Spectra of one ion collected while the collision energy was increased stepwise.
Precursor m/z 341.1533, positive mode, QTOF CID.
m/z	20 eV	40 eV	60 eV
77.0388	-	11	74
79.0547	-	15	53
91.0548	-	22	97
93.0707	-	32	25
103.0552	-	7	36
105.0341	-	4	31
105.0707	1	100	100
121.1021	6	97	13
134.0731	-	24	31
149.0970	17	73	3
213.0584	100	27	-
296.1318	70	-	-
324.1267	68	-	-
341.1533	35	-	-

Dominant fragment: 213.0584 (C10H13O3S+) at low energy, 105.0707 (C8H9+) at high energy.
adduct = [M+H]+
fragments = 324.1267 C16H22NO4S+, 296.1318 C15H22NO3S+, 213.0584 C10H13O3S+, 149.0970 C10H13O+, 134.0731 C9H10O+, 121.1021 C9H13+, 105.0707 C8H9+, 103.0552 C8H7+
formula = C16H24N2O4S
smiles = c1cc(OCC)c(C)c(C)c1S(=O)(=O)N1CCC(C(N)=O)CC1
